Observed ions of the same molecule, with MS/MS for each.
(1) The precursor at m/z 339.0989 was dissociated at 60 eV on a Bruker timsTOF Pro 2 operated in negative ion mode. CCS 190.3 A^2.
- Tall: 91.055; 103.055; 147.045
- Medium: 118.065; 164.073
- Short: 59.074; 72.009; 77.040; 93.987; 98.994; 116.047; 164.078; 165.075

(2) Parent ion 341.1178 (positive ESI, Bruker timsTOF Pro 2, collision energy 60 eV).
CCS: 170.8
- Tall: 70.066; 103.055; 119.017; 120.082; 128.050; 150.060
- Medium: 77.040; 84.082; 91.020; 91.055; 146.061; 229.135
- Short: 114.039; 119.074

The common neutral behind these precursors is 340.1062 from 339.0989 as [M-H]-; 340.1105 from 341.1178 as [M+H]+.
FORMULA: C15H20N2O5S
FRAGMENTS: from the [M+H]+ precursor, 150.060 C5H12NO2S+; 128.050 C9H6N+; 119.017 C4H7O2S+; 103.055 C8H7+; 70.066 C4H8N+
SMILES: CN(C(=O)NC(Cc1ccccc1)C(=O)O)C1CCS(=O)(=O)C1
